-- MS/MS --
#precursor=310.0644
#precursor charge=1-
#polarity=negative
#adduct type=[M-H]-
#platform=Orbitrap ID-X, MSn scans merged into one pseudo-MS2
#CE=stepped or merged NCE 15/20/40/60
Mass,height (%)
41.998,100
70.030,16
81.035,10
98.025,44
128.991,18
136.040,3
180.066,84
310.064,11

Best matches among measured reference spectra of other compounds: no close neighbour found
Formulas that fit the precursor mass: C15H15ClFNO3 (-2.5 ppm), C6H17ClF2N5O3P (-2.8 ppm), C16H10FN3O3 (+3.4 ppm), C7H17Cl2F2N5O2 (-3.4 ppm), C9H18F4NO2PS (-4.9 ppm); 29 CHNOPSFCl formulas within 5 ppm
Formula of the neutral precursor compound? C15H15ClFNO3
Fragment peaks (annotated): 180.066 C9H10NO3-; 128.991 C6H3ClF-; 98.025 C4H4NO2-; 70.030 C3H4NO-; 41.998 CNO-
Connectivity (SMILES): CC(O)(CNC(=O)c1c(F)cccc1Cl)Cc1ccco1
